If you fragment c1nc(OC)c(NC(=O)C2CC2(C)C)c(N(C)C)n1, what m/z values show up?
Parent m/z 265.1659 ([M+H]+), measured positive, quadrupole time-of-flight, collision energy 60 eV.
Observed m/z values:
        MZ   Relative
---------------------
  154.0857         39
  153.0781         13
  151.0620         14
  139.0623         89
  125.0588        100
  124.0511          8
  122.0356          9
  112.0508         13
  111.0671         12
  111.0432         15
  108.0563          8
   97.0647         82
   96.0565         46
   94.0405         19
   82.0528          8
   81.0453         20
   79.0545          9
   77.0394         30
   69.0714          8
